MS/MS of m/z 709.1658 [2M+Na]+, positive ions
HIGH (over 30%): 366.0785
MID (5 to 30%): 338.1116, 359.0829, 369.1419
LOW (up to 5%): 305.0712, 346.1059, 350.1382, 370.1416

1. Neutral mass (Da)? 343.0890
2. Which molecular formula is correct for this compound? C15H18FNO5S
3. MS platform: Bruker timsTOF Pro 2
4. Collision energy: 40 eV
5. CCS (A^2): 248.0
